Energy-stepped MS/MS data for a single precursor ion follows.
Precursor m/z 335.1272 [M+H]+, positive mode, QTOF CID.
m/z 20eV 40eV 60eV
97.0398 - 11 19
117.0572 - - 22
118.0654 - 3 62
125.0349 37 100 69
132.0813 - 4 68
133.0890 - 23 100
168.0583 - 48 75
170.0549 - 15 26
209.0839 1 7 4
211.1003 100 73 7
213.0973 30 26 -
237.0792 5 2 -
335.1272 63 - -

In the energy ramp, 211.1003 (C11H16ClN2+) starts as the base peak and 133.0890 (C9H11N+) ends as it.
fragments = 211.1003 C11H16ClN2+, 168.0583 C9H11ClN+, 133.0890 C9H11N+, 132.0813 C9H10N+, 125.0349 C5H5N2O2+, 118.0654 C8H8N+, 117.0572 C8H7N+, 97.0398 C4H5N2O+
formula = C16H19ClN4O2
smiles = Cc1c(Cl)cccc1N1CCN(C(=O)c2c[nH]c(=O)n2C)CC1
